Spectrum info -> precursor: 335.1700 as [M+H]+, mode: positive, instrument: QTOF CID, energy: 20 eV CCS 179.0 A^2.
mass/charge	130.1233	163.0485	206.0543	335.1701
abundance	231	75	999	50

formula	C14H21F3N4O2
smiles	CCC1CN(C(=O)NCc2nccn2CC(F)(F)F)CC(C)O1
